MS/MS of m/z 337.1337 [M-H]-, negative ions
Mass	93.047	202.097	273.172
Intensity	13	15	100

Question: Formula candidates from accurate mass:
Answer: C15H22N4O3S (-0.8 ppm), C16H15FN8 (+1.8 ppm), C13H27N2O4PS (-5.7 ppm); 55 CHNOPSFCl formulas within 10 ppm
Question: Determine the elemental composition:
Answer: C15H22N4O3S
Question: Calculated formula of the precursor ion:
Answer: C15H21N4O3S-
Question: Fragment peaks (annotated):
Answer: 202.097 C11H12N3O-, 93.047 C5H5N2-
Question: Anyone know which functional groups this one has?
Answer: amide; tertiary amine; sulfonamide; pyridine; piperidine; pyrrolidine
Question: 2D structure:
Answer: NS(=O)(=O)c1cc(C(=O)N2CCCC(N3CCCC3)C2)ccn1
Question: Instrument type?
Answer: Bruker timsTOF Pro 2
Question: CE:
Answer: 40 eV
Question: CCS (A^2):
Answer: 179.6
